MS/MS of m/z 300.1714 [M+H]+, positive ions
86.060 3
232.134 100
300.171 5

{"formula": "C17H21N3O2", "fragments": "232.134 C14H18NO2+", "smiles": "Cc1cc2c(cc1C)OC(C(=O)N(C)CCn1cccn1)C2", "instrument": "Bruker timsTOF Pro 2", "collision_energy": "20 eV", "ccs": "173.8"}
